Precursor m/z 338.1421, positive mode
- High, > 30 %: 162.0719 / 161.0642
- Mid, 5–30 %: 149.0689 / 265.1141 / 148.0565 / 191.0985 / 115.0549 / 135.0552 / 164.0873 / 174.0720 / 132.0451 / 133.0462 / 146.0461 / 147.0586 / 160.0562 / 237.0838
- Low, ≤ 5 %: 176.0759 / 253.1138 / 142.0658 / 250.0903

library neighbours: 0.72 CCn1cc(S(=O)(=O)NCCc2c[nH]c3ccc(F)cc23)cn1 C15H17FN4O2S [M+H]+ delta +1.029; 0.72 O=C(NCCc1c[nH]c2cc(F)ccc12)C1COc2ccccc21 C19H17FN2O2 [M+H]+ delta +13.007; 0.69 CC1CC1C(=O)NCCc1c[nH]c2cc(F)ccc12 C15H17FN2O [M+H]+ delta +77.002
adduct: [M+H]+
formula: C18H16FN5O
smiles: c1cccc2c1nnn2CC(=O)NCCc1c[nH]c2ccc(F)cc12
instrument: Bruker timsTOF Pro 2
collision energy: stepped 20/40/60 eV
ccs: 172.3
